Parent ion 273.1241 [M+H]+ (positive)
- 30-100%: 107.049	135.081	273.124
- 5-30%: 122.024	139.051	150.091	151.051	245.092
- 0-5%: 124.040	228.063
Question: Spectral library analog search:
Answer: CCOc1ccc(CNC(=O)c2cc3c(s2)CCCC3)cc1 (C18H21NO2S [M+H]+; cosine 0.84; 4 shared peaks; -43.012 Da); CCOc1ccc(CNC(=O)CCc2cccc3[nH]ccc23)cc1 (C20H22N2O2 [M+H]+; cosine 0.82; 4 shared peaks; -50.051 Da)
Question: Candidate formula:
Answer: C15H16N2O3
Question: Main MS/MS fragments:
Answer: 245.092 C13H13N2O3+, 151.051 C7H7N2O2+, 150.091 C9H12NO+, 139.051 C6H7N2O2+, 135.081 C9H11O+, 124.040 C6H6NO2+, 122.024 C6H4NO2+, 107.049 C7H7O+
Question: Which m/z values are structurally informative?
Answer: 107.049 = hydroxybenzyl
Question: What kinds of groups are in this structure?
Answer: amide, benzene ring, pyridine
Question: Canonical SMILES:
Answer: CCOc1ccc(CNC(=O)c2ccc(O)nc2)cc1
Question: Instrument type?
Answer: Bruker timsTOF Pro 2
Question: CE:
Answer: 20 eV
Question: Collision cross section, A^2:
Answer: 179.0
